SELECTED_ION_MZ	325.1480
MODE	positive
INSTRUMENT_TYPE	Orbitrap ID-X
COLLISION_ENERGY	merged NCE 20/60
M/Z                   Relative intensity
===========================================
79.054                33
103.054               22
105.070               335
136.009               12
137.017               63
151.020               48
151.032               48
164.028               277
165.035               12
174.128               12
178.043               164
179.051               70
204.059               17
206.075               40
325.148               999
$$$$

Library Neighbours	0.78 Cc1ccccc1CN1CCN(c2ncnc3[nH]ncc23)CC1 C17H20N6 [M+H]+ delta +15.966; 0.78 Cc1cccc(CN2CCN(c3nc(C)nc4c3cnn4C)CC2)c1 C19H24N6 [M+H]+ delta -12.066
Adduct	[M+H]+
Formula	C18H20N4S
Groups	tertiary amine, benzene ring, pyridine, piperazine, thiazole
Smiles	c1ccc(CCN2CCN(c3nc4cnccc4s3)CC2)cc1
